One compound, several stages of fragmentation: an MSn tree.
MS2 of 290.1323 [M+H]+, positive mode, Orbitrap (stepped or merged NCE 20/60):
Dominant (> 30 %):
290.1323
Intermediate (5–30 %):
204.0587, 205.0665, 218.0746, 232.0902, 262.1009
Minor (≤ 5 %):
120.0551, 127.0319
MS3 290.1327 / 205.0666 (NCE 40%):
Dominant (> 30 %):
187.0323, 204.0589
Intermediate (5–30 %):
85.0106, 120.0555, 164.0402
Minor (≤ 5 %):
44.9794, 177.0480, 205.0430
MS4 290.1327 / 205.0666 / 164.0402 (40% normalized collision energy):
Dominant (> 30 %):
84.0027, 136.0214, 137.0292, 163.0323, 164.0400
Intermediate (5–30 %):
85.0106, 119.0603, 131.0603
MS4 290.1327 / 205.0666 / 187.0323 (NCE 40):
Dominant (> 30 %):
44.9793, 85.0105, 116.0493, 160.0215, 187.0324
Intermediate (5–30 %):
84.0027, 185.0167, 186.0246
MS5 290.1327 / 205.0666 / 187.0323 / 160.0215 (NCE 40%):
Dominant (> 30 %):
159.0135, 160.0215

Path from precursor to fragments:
C15H20N3OS+, minus C5H9O gives C10H11N3S+, minus C2H3N gives C8H8N2S+
C15H20N3OS+, minus C5H9O gives C10H11N3S+, minus H4N gives C10H7N2S+, minus CHN gives C9H6NS+
Question: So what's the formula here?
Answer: C15H19N3OS
Question: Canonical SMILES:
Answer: CCNc1cc(-c2nc(C3CCOCC3)cs2)ccn1
